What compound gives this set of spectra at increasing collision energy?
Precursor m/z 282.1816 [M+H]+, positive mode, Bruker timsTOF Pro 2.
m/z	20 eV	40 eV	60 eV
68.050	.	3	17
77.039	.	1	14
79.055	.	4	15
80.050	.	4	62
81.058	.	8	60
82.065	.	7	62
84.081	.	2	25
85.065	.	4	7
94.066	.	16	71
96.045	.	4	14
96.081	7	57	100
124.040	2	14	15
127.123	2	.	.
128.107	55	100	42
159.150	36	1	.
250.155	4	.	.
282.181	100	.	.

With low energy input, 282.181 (C14H24N3O3+) is the prominent product ion; with high energy input, 96.081 (C6H10N+) is.
1. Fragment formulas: 159.150 C8H19N2O+, 128.107 C7H14NO+, 124.040 C6H6NO2+, 96.081 C6H10N+, 96.045 C5H6NO+, 94.066 C6H8N+, 84.081 C5H10N+, 82.065 C5H8N+
2. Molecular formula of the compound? C14H23N3O3
3. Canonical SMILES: C1C(OC)CN(C)C1CN(C)C(=O)Cc1cc(C)on1
